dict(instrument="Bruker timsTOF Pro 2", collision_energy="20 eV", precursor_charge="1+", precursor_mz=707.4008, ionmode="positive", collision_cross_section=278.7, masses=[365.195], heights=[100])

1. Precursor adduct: [2M+Na]+
2. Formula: C19H26N4O2
